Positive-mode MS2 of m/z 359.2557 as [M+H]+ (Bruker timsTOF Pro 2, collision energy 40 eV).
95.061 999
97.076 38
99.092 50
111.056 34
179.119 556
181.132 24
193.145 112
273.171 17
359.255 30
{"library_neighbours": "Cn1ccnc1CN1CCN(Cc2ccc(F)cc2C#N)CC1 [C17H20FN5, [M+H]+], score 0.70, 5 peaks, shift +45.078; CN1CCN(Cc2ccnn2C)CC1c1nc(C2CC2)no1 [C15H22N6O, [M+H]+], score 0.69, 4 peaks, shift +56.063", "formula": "C19H30N6O", "smiles": "Cn1cc(CN2CCN(CC3CCCOC3c3nccn3C)CC2)cn1"}
